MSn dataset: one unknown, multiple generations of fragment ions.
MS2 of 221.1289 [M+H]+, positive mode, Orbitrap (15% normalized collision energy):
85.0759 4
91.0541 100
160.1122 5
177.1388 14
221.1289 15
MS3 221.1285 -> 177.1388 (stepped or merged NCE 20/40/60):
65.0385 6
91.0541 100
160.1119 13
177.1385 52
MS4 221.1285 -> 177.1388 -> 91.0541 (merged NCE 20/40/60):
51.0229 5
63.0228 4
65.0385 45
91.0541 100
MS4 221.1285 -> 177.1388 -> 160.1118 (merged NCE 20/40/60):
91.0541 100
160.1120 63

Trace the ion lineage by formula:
C12H17N2O2+ -(CO2)-> C11H17N2+ -(C4H10N2)-> C7H7+
C12H17N2O2+ -(CO2)-> C11H17N2+ -(H3N)-> C11H14N+
1. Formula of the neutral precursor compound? C12H16N2O2
2. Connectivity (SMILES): NC1CCN(C(=O)OCc2ccccc2)C1
